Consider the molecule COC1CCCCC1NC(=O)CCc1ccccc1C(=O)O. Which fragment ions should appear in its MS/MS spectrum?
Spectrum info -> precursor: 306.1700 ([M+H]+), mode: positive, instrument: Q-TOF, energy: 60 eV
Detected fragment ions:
77.0395 28
79.0551 12
81.0708 19
98.0973 16
102.0473 2
103.0549 100
105.0708 2
130.0655 7
131.0498 51
135.0447 5
159.0449 2
